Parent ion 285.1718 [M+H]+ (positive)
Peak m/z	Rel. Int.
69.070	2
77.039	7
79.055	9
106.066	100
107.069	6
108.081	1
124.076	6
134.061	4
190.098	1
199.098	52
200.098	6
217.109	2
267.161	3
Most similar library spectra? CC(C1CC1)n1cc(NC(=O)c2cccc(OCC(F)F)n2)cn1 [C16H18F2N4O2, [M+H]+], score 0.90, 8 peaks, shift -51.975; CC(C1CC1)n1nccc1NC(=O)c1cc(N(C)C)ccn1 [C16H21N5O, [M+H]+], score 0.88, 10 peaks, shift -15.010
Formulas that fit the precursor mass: C16H20N4O (+2.9 ppm), C14H25N2O2P (-3.0 ppm), C16H28S2 (+4.5 ppm), C8H24N6O3S (+5.2 ppm), C13H24N4OS (-9.0 ppm); 16 CHNOPSFCl formulas within 10 ppm
Which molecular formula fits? C16H20N4O
Losses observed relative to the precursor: H2O (water) to 267.161
What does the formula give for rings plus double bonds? 9
2D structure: CCc1ccnc(C(=O)Nc2cnn(C(C)C3CC3)c2)c1
MS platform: Bruker timsTOF Pro 2
CE: 40 eV
CCS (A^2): 176.5
